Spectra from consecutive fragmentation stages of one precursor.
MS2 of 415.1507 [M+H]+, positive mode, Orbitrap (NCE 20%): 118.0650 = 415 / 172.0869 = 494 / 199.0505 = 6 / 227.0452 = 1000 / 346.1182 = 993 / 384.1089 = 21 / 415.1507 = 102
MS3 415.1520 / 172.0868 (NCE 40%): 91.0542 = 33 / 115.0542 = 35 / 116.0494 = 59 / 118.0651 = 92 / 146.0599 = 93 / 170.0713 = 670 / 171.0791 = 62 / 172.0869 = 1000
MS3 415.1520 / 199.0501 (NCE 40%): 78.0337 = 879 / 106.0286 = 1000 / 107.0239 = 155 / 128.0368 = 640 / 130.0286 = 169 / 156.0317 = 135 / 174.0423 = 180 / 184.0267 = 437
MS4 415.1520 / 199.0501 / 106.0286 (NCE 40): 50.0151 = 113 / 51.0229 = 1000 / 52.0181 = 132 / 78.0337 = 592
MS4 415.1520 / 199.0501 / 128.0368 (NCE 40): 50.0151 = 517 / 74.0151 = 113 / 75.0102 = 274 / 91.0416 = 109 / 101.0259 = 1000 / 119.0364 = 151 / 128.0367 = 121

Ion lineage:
C22H19N6O3+, minus C12H9N3O3 gives C10H10N3+
C22H19N6O3+, minus C11H12N4O gives C11H7N2O2+
Formula: C22H18N6O3
Smiles: Cc1noc2nc(-c3ccco3)cc(C(=O)NCc3ccccc3Cn3cncn3)c12
